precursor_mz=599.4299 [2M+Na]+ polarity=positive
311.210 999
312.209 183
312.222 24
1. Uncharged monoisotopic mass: 288.2202
2. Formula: C18H28N2O
3. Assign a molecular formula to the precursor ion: C36H56N4NaO2+
4. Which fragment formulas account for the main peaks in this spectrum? 311.210 C18H28N2NaO+
5. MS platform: Bruker timsTOF Pro 2
6. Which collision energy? 40 eV
7. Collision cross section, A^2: 242.9
